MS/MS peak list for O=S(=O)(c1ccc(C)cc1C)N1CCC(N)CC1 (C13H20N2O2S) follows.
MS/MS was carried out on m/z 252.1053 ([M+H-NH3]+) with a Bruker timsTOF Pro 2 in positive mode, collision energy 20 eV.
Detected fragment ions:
169.032 / 100 = C8H9O2S+
105.070 / 85 = C8H9+
198.059 / 27 = C9H12NO2S+
252.106 / 21 = C13H18NO2S+
82.065 / 12 = C5H8N+
CCS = 150.7
